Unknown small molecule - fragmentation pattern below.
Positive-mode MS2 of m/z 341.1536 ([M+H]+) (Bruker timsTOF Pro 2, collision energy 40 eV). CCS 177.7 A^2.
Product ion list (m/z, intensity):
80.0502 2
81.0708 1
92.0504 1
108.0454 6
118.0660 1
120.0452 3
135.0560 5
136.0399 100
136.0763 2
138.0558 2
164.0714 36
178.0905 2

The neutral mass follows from [M+H]+ as 341.1536 - 1.0073 = 340.1463 Da.
Mass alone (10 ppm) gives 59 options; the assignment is C16H24N2O4S, error +1.9 ppm, RDBE 6.
Annotated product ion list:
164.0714 C9H10NO2+, loss of C7H15NO2S
136.0399 C7H6NO2+, loss of C9H19NO2S
135.0560 C7H7N2O+, loss of C9H18O3S
108.0454 C6H6NO+, loss of C10H19NO3S
Q: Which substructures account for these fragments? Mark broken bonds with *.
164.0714 *C(=O)c1ccc(C)nc1OCC
136.0399 *Oc1nc(C)ccc1C(*)=O
135.0560 *NC(=O)c1ccc(C)nc1*
108.0454 *Oc1nc(C)ccc1*
Answer: C16H24N2O4S, CCOc1nc(C)ccc1C(=O)NC1CCCCC1S(C)(=O)=O
